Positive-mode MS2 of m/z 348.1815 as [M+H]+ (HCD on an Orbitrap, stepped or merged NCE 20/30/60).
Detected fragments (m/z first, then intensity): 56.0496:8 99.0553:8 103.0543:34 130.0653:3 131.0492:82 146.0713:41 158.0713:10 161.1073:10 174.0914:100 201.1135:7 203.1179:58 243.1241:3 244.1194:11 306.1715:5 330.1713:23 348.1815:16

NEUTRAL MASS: 347.1746
PRECURSOR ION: C20H22N5O+
FRAGMENTS: 203.1179 C12H15N2O+; 174.0914 C11H12NO+; 131.0492 C9H7O+
FORMULA: C20H21N5O
RDBE: 13
GROUPS: lactam, tertiary amine, benzene ring
SMILES: O=C1CC(c2ccccc2)N(Cc2ncnn2-c2ccccc2)CCN1
